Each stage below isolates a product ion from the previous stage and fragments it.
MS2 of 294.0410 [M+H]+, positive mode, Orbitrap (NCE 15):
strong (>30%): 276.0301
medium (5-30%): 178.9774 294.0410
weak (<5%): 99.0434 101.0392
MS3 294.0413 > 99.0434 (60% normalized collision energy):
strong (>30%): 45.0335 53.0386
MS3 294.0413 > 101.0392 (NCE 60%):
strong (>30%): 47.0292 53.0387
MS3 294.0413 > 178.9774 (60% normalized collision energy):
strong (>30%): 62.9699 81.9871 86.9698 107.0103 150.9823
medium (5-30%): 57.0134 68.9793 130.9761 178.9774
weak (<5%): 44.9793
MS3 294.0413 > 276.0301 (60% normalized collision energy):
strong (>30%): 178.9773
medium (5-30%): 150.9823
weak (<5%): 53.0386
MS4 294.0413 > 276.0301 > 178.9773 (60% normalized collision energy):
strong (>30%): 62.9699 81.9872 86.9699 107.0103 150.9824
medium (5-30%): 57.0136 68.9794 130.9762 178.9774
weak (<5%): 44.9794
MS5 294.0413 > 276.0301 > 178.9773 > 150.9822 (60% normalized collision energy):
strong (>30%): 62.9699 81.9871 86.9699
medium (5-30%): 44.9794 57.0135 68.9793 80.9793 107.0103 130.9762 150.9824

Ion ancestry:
C11H11F3NO3S+ -(C6H4F3NOS)-> C5H7O2+
C11H11F3NO3S+ -(C5H9NO2)-> C6H2F3OS+
C11H11F3NO3S+ -(H2O)-> C11H9F3NO2S+ -(C5H7NO)-> C6H2F3OS+ -(CO)-> C5H2F3S+
Formula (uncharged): C11H10F3NO3S. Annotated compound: 1-({[4-(trifluoromethyl)thiophen-3-yl]formamido}methyl)cyclopropane-1-carboxylic acid. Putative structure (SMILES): O=C(NCC1(C(=O)O)CC1)c1cscc1C(F)(F)F.
